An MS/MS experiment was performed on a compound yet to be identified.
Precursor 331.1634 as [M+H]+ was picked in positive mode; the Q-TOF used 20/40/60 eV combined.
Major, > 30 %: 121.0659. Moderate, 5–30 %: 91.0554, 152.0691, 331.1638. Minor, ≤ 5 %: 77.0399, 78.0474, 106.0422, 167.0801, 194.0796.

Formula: C16H21F3N2O2
What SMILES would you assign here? COc1cccc(CNC2CCC(C(F)(F)F)N(C(C)=O)C2)c1
